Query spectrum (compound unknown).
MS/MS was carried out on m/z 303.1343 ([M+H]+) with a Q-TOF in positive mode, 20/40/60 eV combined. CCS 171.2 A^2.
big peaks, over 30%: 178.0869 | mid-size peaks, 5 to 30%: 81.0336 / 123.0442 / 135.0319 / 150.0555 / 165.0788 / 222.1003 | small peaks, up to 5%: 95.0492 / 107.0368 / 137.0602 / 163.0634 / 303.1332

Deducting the [M+H]+ adduct from the precursor gives 303.1343 - 1.0073 = 302.1270 Da.
41 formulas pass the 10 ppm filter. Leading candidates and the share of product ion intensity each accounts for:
C16H18N2O4 +1.2 ppm, 100%
C13H19FN2O5 -2.6 ppm, 100%
C11H19ClN6O2 +4.0 ppm, 100%
Parsimony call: C16H18N2O4 (+1.2 ppm, RDBE 9) beats C13H19FN2O5, which covers the fragments equally but needs more heteroatom kinds.
Interpreting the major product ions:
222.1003 C11H14N2O3+, loss of C5H5O
178.0869 C10H12NO2+, loss of C6H7NO2
165.0788 C9H11NO2+, loss of C7H8NO2
150.0555 C8H8NO2+, loss of C8H11NO2
137.0602 C8H9O2+, loss of C8H10N2O2
135.0319 C7H5NO2+, loss of C9H14NO2
123.0442 C7H7O2+, loss of C9H12N2O2
81.0336 C5H5O+, loss of C11H14N2O3
Structural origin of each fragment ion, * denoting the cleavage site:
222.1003 *NC(=O)CN1CCOc2ccc(OC)cc21
178.0869 *CN1CCOc2ccc(OC)cc21
165.0788 *N1CCOc2ccc(OC)cc21
150.0555 *Oc1ccc2c(c1)N(*)CCO2
Our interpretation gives N-[(furan-2-yl)methyl]-2-(6-methoxy-3,4-dihydro-2H-1,4-benzoxazin-4-yl)acetamide (C16H18N2O4): COc1ccc2c(c1)N(CC(=O)NCc1ccco1)CCO2
